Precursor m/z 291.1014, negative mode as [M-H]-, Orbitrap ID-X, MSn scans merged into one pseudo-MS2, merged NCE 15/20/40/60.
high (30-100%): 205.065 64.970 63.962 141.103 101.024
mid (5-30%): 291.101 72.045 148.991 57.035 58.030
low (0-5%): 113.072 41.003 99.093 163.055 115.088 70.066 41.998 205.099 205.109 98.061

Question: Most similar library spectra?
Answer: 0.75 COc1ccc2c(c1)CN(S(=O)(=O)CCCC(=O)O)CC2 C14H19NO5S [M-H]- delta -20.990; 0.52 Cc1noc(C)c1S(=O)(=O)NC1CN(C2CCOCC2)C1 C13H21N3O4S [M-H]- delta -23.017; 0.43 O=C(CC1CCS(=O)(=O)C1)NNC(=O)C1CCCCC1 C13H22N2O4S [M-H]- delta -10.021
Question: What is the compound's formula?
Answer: C11H20N2O5S
Question: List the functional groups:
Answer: carboxylic acid, amide, sulfonamide
Question: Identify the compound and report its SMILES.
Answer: CC(=O)N1CCCN(S(=O)(=O)CCCC(=O)O)CC1
